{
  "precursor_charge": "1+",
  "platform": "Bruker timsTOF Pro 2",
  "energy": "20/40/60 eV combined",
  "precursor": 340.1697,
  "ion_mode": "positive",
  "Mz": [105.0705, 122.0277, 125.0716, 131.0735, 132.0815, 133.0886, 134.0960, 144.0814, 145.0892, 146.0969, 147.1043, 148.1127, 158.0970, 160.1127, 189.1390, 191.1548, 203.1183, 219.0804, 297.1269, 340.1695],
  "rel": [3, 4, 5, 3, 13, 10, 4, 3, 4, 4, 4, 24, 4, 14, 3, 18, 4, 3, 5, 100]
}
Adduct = [M+H]+
Formula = C16H25N3O3S
Smiles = C(=O)(CNS(=O)(=O)CC)N1CCN(c2cc(C)ccc2C)CC1
